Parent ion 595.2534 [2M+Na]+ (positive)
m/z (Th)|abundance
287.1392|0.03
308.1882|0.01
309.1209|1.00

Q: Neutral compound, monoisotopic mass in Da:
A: 286.1317
Q: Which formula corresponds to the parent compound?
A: C16H18N2O3
Q: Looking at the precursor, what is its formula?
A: C32H36N4NaO6+
Q: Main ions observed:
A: 309.1209 C16H18N2NaO3+
Q: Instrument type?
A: Bruker timsTOF Pro 2
Q: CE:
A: 40 eV
Q: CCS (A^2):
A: 243.2
